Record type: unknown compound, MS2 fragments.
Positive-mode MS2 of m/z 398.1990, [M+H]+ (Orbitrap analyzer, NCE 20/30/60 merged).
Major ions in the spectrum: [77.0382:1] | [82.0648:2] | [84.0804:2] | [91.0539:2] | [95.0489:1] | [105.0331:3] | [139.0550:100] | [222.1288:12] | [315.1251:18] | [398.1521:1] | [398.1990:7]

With [M+H]+ as the ion type, we get M = 398.1990 - 1.0073 = 397.1917.
Accurate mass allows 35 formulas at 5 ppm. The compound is C21H24FN5O2 (+0.8 ppm, 12 rings plus double bonds).
Candidate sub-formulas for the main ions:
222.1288 C13H17FNO+, loss of C8H8N4O
139.0550 C8H8FO+, loss of C13H17N5O
105.0331 C7H5O+, loss of C14H20FN5O
Annotated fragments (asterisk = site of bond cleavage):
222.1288 *C1CCN(Cc2ccc(OC)c(F)c2)CC1
139.0550 *Cc1ccc(OC)c(F)c1
105.0331 *c1ccc(OC)c(*)c1
Compound: COc1ccc(CN2CCC(Oc3ncc(-c4cnn(C)c4)cn3)CC2)cc1F; Formula: C21H24FN5O2
